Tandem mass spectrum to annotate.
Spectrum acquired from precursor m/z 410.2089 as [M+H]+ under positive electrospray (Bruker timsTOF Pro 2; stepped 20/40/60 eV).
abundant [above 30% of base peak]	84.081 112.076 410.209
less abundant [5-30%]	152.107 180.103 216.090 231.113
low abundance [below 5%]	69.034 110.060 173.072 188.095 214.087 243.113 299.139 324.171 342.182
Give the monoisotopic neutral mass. 409.2002. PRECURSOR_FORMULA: C23H28N3O4+. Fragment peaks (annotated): 324.171 C19H22N3O2+; 231.113 C13H15N2O2+; 216.090 C12H12N2O2+; 180.103 C10H14NO2+; 152.107 C9H14NO+; 112.076 C6H10NO+; 84.081 C5H10N+; 69.034 C4H5O+. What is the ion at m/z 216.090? C12H12N2O2+. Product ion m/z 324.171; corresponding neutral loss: C4H6O2. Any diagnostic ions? 84.081 = tetrahydropyridinium (piperidine type). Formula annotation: C23H27N3O4. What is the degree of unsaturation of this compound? 12. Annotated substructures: amide; methoxy; benzene ring; pyridine; piperidine. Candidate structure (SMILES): C(=O)(Nc1cccc(-c2cc(OC)cc(OC)c2)n1)C1CCCN(C(=O)C2CC2)C1.
